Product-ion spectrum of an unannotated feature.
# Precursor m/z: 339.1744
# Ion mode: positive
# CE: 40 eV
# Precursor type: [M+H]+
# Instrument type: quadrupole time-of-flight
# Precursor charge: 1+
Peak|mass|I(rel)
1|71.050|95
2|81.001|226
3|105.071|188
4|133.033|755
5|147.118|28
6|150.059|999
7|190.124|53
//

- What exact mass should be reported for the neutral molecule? 338.1664
- Note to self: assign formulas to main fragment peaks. 150.059 C5H12NO2S+, 133.033 C5H9O2S+, 81.001 CH5O2S+
- Going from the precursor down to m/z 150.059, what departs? C12H15NO
- Determine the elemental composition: C17H26N2O3S
- Output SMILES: Cc1ccc(C(C)(C)CNC(=O)NCC2(S(C)(=O)=O)CC2)cc1
